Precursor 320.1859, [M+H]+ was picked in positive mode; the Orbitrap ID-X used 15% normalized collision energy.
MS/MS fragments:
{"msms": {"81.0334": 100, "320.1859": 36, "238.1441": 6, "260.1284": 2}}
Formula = C18H25NO4
Smiles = CCCOC(=O)C1C2C=CC3(CN(C4CCCCC4)C(=O)C13)O2
